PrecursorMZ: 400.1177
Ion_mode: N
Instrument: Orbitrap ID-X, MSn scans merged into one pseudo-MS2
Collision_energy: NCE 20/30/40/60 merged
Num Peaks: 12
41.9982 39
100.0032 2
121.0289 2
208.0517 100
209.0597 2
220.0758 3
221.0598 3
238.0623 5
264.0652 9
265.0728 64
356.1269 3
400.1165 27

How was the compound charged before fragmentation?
[M-H]-
Which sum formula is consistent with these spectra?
C24H19NO5
Which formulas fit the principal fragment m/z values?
265.0728 C16H11NO3-, 264.0652 C16H10NO3-, 238.0623 C15H10O3-, 208.0517 C14H8O2-, 41.9982 CNO-
Telltale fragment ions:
41.9982 = cyanate
What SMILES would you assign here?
O=C(O)CNC(=O)c1c(-c2ccccc2)oc2ccc(OCc3ccccc3)cc12
